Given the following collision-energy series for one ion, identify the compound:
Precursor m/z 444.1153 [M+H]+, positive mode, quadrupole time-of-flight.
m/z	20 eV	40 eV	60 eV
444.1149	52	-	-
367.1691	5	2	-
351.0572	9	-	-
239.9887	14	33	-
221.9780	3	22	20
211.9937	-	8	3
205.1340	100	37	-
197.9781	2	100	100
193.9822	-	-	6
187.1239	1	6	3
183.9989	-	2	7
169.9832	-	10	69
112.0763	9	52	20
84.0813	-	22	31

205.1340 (C12H17N2O+) rules the low-energy spectrum, and 197.9781 (C8H5ClNOS+) rules the high-energy one.
1. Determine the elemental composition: C22H22ClN3O3S
2. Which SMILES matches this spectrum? c1cc(Cl)cc2c1SC(CC(=O)N1CCCC(C(=O)Nc3ccccc3)C1)C(=O)N2
